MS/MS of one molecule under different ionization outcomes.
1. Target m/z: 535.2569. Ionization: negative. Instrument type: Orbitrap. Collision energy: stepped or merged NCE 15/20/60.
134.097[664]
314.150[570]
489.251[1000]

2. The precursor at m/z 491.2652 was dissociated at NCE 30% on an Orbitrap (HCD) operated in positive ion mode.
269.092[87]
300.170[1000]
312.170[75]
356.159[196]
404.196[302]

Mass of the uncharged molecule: 490.2587 from 535.2569 as [M+HCOO]-, 490.2579 from 491.2652 as [M+H]+.
Deduce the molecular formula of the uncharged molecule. C28H34N4O4
Which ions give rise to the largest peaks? from the [M+H]+ precursor, 404.196 C24H26N3O3+, 356.159 C19H22N3O4+, 312.170 C18H22N3O2+, 300.170 C17H22N3O2+, 269.092 C15H13N2O3+
What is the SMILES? CC(C)c1ccc(NC(=O)CN2C(=O)C3CCCCN3c3ccc(C(=O)N4CCOCC4)cc32)cc1
